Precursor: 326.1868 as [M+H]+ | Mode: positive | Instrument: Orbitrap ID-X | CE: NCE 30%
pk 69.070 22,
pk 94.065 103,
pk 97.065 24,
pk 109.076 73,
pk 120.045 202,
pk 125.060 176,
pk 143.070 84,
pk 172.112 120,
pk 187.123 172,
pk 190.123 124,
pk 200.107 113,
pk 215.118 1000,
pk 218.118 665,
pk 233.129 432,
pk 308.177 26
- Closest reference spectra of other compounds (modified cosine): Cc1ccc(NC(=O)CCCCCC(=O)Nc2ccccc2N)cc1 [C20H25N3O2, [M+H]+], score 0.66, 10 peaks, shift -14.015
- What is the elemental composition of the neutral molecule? C19H23N3O2
- Unsaturation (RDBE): 10
- Superclass/class: Benzene and substituted derivatives / Anilides
- Canonical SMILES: Nc1ccccc1NC(=O)CCCCCC(=O)Nc1ccccc1
